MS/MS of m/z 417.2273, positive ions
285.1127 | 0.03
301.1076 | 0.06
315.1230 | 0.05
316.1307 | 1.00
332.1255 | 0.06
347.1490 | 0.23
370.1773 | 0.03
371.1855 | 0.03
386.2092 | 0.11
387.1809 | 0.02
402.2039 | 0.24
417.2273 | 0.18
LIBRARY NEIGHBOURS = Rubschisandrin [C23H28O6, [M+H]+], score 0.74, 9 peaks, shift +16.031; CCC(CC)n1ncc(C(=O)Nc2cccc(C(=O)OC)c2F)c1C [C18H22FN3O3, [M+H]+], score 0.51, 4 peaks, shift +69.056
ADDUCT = [M+H]+
FORMULA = C24H32O6
FRAGMENTS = 402.2039 C23H30O6+; 386.2092 C23H30O5+; 370.1773 C22H26O5+; 347.1490 C19H23O6+; 332.1255 C18H20O6+; 316.1307 C18H20O5+; 315.1230 C18H19O5+; 301.1076 C17H17O5+
NEUTRAL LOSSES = CH3 (a methyl radical) to 402.2039
SMILES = COc1cc2c(c(OC)c1OC)-c1c(cc(OC)c(OC)c1OC)CC(C)C(C)C2
NAME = schisandrin A
INSTRUMENT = Orbitrap ID-X
COLLISION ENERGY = 30% (normalized)
